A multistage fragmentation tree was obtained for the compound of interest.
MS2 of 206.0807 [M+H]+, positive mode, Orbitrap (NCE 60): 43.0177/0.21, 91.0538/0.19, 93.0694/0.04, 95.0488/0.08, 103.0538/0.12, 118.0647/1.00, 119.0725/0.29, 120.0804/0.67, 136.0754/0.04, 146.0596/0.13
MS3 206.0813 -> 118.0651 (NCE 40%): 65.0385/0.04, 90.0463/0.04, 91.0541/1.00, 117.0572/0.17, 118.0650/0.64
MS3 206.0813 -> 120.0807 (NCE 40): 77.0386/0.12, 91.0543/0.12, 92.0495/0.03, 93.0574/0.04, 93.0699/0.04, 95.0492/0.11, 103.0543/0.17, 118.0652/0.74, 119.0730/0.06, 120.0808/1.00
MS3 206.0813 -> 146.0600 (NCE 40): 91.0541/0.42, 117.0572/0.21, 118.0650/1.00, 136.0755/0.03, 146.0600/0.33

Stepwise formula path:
C11H12NO3+ -(C3H4O3)-> C8H8N+
C11H12NO3+ -(C3H2O3)-> C8H10N+
C11H12NO3+ -(C2H4O2)-> C9H8NO+
- What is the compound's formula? C11H11NO3
- What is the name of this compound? 1-acetylindoline-5-carboxylic acid
- Structure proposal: CC(=O)N1CCc2cc(C(=O)O)ccc21
